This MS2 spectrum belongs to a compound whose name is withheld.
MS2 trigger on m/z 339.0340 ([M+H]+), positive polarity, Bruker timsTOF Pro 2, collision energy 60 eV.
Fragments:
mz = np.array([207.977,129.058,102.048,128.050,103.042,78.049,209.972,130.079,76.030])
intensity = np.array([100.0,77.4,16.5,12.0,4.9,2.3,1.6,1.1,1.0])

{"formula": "C14H15BrN2O3", "smiles": "CCC(C(=O)O)C(=O)NCc1cc2cc(Br)ccc2[nH]1"}
